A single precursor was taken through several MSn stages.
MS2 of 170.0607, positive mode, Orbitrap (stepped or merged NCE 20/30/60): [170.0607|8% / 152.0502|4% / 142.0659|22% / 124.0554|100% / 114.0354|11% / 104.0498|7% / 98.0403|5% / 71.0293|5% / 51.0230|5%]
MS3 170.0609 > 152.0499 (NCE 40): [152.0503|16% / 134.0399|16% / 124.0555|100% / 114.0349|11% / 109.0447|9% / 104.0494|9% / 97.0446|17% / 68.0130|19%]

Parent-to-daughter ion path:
C8H9FNO2+ -(H2O)-> C8H7FNO+
Adduct	[M+H]+
Formula	C8H8FNO2
Smiles	CC(C(=O)O)c1ncccc1F
